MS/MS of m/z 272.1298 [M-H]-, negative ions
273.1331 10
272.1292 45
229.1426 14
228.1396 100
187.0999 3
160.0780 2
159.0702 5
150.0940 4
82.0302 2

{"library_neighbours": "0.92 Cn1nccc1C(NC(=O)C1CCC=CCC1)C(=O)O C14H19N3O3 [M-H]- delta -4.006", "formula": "C16H19NO3", "smiles": "C=CCN(C(=O)c1cccc(C(=O)O)c1)C1CCCC1", "instrument": "Bruker timsTOF Pro 2", "collision_energy": "stepped 20/40 eV", "ccs": "173.5"}
